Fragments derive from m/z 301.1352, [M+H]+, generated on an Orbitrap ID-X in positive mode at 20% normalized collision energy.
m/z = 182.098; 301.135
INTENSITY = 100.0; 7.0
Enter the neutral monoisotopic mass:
300.1274
Formulas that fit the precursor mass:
C9H19ClF2N6O (+0.8 ppm), C12H20F4N2S (-1.4 ppm), C17H17FN2O2 (+1.7 ppm), C14H18F2N2O3 (-2.1 ppm), C14H21ClF4 (+3.8 ppm); 19 CHNOPSFCl formulas within 5 ppm
Neutral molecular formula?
C17H17FN2O2
Loss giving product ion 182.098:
C7H5NO
Structure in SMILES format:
O=C(Nc1ccccc1)N1CCOC(c2ccc(F)cc2)C1
